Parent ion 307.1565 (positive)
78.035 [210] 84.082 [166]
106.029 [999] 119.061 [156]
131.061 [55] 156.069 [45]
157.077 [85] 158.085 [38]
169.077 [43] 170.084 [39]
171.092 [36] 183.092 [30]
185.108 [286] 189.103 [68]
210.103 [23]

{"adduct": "[M+H]+", "formula": "C18H18N4O", "precursor_ion": "C18H19N4O+", "rdbe": "12", "smiles": "O=C(c1ccncc1)N1CCCCC1c1nc2ccccc2[nH]1", "instrument": "Bruker timsTOF Pro 2", "collision_energy": "40 eV", "ccs": "175.2"}
